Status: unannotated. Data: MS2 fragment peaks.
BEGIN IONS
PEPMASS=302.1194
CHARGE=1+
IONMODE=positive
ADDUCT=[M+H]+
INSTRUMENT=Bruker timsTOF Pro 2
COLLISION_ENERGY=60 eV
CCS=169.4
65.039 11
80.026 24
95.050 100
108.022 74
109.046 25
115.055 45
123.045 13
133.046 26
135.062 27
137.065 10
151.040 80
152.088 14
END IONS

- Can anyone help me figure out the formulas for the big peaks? 151.040 C8H7O3+, 135.062 C9H8F+, 133.046 C9H6F+
- Determine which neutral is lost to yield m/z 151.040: C9H10FN
- Deduce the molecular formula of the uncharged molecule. C17H16FNO3
- how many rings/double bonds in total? 10
- Structural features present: amide; phenol; methoxy; benzene ring; aryl fluoride
- 2D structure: COc1ccc(C(=O)NC2(c3cccc(F)c3)CC2)c(O)c1
